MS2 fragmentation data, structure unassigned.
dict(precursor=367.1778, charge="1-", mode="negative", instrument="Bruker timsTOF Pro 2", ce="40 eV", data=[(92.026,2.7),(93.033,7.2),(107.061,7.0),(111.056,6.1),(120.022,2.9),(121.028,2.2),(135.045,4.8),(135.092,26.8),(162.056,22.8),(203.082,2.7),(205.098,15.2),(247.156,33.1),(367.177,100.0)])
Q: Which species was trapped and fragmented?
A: [M-H]-
Q: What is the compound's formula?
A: C20H24N4O3
Q: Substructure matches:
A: amide, phenol, benzene ring, piperazine, pyrimidine
Q: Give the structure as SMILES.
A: Cc1ncc(C(=O)N2CCN(C(=O)c3ccc(O)cc3)CC2)c(C(C)C)n1
